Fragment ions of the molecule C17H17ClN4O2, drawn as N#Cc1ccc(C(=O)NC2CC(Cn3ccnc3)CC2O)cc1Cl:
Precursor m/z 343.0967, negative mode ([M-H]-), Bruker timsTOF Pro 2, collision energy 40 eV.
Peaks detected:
low (<5%)	83.051 135.055 341.079 343.096
mid (5-30%)	67.031 179.001 204.077 206.094 325.085
high (>30%)	135.995
Collision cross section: 184.6
